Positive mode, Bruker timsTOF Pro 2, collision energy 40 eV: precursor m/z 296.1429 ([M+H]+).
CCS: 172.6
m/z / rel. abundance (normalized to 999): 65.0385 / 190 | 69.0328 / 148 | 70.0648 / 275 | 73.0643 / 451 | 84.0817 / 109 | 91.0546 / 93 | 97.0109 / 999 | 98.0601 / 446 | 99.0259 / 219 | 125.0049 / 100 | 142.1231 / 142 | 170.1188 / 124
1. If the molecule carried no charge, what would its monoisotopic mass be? 295.1354
2. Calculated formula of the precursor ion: C14H22N3O2S+
3. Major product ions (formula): 98.0601 C5H8NO+; 73.0643 C4H9O+; 70.0648 C4H8N+; 69.0328 C4H5O+; 65.0385 C5H5+
4. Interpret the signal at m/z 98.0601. C5H8NO+
5. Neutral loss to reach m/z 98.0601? C9H14N2OS
6. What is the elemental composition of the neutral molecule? C14H21N3O2S
7. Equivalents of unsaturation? 6
8. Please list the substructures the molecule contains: amide, morpholine
9. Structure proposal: CCC1CN(C(=O)c2snnc2C2CC2)CC(CC)O1
10. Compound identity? 4-(4-cyclopropyl-1,2,3-thiadiazole-5-carbonyl)-2,6-diethylmorpholine
